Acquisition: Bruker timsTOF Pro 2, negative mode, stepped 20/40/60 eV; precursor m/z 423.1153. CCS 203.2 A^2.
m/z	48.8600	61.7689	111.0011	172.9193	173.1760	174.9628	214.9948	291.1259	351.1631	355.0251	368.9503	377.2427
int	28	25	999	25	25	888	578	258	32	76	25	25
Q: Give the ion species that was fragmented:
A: [M-H]-
Q: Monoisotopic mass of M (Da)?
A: 424.1224
Q: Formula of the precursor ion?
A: C20H24ClN2O4S-
Q: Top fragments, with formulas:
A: 214.9948 C9H8ClO2S-; 174.9628 C6H4ClO2S-; 111.0011 C6H4Cl-
Q: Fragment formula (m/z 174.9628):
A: C6H4ClO2S-
Q: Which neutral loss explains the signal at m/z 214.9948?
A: C11H16N2O2
Q: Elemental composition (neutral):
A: C20H25ClN2O4S
Q: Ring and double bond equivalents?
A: 9
Q: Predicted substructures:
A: amide, lactam, sulfone, benzene ring, aryl chloride
Q: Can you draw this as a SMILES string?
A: O=C1CC(NC(=O)C2(S(=O)(=O)c3ccc(Cl)cc3)CC2)CN1C1CCCCC1
